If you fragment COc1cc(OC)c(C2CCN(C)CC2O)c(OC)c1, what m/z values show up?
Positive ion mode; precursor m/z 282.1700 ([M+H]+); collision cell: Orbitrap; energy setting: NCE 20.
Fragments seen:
282.1701; 100
70.0651; 73
264.1594; 35
250.1437; 10
44.0496; 9
221.1173; 8
181.0860; 4
114.0914; 4
